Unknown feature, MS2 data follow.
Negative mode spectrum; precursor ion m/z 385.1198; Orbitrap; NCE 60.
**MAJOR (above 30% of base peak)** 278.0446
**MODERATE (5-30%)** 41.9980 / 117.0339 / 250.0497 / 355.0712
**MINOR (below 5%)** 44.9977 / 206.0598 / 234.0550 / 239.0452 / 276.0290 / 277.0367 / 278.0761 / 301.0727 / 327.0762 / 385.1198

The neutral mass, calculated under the [M-H]- assumption, is 385.1198 + 1.0073 = 386.1271 Da.
73 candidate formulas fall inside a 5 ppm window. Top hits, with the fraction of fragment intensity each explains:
C14H20FN6O4P +0.8 ppm, 98%
C23H18N2O4 +1.1 ppm, 99%
C13H16F2N8O4 +2.1 ppm, 99%
Equal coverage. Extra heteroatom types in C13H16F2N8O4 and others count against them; C23H18N2O4 stands (+1.1 ppm, RDBE 16).
Consistent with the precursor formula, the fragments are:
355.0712 C21H11N2O4-, loss of C2H6
327.0762 C20H11N2O3-, loss of C3H6O
278.0446 C16H8NO4-, loss of C7H9N
250.0497 C15H8NO3-, loss of C8H9NO
234.0550 C15H8NO2-, loss of C8H9NO2
117.0339 C8H5O-, loss of C15H12N2O3
41.9980 CNO-, loss of C22H17NO3; cyanate
Bond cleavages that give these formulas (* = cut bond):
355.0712 *Oc1ccccc1-c1cc(=O)c2ccc(NC(=O)c3ccncc3)cc2o1
278.0446 *Oc1ccccc1-c1cc(=O)c2ccc(NC(*)=O)cc2o1
250.0497 *Nc1ccc2c(=O)cc(-c3ccccc3O*)oc2c1
234.0550 *Nc1ccc2c(=O)cc(-c3ccccc3*)oc2c1
Formula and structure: C23H18N2O4; CCOc1ccccc1-c1cc(=O)c2ccc(NC(=O)c3ccncc3)cc2o1
